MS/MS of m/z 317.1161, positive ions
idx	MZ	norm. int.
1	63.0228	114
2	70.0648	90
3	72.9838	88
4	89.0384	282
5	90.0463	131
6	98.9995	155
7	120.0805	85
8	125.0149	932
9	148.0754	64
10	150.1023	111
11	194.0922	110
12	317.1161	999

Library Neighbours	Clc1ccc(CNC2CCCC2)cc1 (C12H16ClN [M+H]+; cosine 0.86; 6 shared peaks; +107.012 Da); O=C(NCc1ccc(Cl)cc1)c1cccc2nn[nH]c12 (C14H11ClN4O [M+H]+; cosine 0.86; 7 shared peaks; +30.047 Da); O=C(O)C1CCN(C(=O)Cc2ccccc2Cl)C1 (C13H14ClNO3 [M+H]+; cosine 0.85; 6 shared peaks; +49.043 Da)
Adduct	[M+H]+
Formula	C16H17ClN4O
Smiles	O=C(NCc1ccccc1Cl)c1ccc(N2CCCC2)nn1
Instrument	Orbitrap ID-X, MSn scans merged into one pseudo-MS2
Collision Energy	merged NCE 20/40/60
